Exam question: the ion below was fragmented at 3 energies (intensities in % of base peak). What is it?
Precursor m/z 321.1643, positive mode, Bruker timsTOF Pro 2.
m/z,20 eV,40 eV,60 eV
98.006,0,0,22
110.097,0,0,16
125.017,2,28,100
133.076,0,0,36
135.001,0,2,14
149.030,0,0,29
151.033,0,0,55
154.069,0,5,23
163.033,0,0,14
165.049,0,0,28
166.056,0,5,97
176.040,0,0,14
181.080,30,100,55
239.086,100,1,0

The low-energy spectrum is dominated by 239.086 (C11H15N2O2S+), the high-energy spectrum by 125.017 (C5H5N2S+).
PRECURSOR_TYPE:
[M+H]+
Exercise: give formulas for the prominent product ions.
239.086 C11H15N2O2S+, 181.080 C9H13N2S+, 176.040 C9H8N2S+, 166.056 C8H10N2S+, 165.049 C8H9N2S+, 163.033 C8H7N2S+, 154.069 C8H12NS+, 151.033 C7H7N2S+
Based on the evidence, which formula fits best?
C17H24N2O2S
Elucidated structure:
CC(C)(C)c1cc(NC(=O)COC2CCCCC2)c(C#N)s1
